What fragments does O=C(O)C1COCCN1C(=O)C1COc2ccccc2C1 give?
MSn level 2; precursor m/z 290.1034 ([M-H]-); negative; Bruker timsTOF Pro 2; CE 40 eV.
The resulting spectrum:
         m/e    rel. int.        label
======================================
    133.0654          100       C9H9O-
    131.0500           19       C9H7O-
    159.0457           11     C10H7O2-
    107.0492            3       C7H7O-
    130.0521            3     C5H8NO3-
